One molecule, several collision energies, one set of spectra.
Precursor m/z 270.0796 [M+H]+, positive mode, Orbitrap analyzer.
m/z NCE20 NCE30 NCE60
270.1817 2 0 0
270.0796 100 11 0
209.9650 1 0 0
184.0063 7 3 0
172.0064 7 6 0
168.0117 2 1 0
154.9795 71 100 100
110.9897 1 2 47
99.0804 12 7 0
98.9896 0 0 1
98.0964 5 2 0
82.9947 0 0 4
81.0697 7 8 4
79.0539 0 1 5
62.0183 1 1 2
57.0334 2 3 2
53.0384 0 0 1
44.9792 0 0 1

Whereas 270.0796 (C12H16NO4S+) is the most intense fragment under gentle conditions, 154.9795 (C6H3O3S+) prevails under harsh ones.
- What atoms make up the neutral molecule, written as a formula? C12H15NO4S
- Candidate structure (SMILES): O=C(O)c1ccc(C(=O)NCC2CCCOC2)s1
